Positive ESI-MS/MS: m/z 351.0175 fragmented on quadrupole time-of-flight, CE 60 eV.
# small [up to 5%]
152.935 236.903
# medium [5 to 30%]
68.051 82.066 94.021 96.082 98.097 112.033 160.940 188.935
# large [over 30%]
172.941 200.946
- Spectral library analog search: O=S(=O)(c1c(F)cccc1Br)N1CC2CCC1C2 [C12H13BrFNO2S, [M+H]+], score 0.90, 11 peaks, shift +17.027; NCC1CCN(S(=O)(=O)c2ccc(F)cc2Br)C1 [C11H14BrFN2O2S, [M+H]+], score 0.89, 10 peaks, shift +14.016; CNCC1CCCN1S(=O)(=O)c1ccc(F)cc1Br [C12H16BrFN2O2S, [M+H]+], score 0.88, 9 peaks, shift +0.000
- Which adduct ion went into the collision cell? [M+H]+
- What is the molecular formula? C12H16BrFN2O2S
- Product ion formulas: 172.941 C6H3BrF+; 98.097 C6H12N+; 96.082 C6H10N+; 94.021 C6H3F+; 82.066 C5H8N+
- DBE: 5
- Which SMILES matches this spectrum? O=S(=O)(NCCC1CCNC1)c1ccc(F)cc1Br
